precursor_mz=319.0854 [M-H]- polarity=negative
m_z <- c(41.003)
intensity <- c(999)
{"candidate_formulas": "C15H17N2O4P (+0.3 ppm), C16H17ClN2O3 (-0.3 ppm), C7H19ClFN6O3P (-0.6 ppm); 32 CHNOPSFCl formulas within 5 ppm", "formula": "C16H17ClN2O3", "fragments": "41.003 C2HO-", "smiles": "CC1(NC(=O)c2cc(-c3cccc(Cl)c3)no2)CCOCC1", "instrument": "Orbitrap ID-X", "collision_energy": "NCE 60%"}
